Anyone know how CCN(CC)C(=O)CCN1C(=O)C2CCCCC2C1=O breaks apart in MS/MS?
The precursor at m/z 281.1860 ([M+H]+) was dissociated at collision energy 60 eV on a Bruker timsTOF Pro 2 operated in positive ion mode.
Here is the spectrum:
BEGIN PEAKS
67.054  12
72.045  7
74.097  15
77.039  8
79.054  27
81.070  100
83.086  5
91.055  7
93.070  12
95.050  26
95.086  25
98.061  7
100.075  4
108.081  29
109.066  18
110.060  6
110.097  11
128.107  7
154.087  26
166.088  6
END PEAKS
